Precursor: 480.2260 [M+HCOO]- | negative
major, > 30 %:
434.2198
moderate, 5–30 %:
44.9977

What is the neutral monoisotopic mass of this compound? 435.2270. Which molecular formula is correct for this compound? C24H29N5O3. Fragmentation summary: 434.2198 C24H28N5O3-. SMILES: C1C(NC(=O)c2coc3ccc(CC)cc23)CCCN1c1cc(N2CCOCC2)ncn1. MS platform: Orbitrap ID-X. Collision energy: NCE 15.
